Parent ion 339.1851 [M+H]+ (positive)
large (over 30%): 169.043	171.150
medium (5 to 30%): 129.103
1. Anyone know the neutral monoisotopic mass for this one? 338.1776
2. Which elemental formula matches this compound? C16H26N4O2S
3. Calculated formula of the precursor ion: C16H27N4O2S+
4. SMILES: CCc1nc(NC(=O)N2CC(N3CCOCC3)CC2C)sc1C
5. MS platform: Bruker timsTOF Pro 2
6. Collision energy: 20 eV
7. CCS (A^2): 264.6
